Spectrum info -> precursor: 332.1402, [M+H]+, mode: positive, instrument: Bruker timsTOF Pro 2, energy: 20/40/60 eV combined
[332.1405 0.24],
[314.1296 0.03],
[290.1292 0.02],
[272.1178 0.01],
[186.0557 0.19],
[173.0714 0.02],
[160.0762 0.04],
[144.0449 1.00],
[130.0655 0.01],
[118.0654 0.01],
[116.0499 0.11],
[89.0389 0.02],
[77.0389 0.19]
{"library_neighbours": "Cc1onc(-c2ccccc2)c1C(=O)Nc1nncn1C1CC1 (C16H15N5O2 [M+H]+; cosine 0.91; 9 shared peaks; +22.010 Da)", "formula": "C20H17N3O2", "fragments": "186.0557 C11H8NO2+; 160.0762 C10H10NO+; 144.0449 C9H6NO+; 116.0499 C8H6N+; 77.0389 C6H5+", "rdbe": "14", "smiles": "Cc1cc2cc(NC(=O)c3c(-c4ccccc4)noc3C)ccc2[nH]1"}
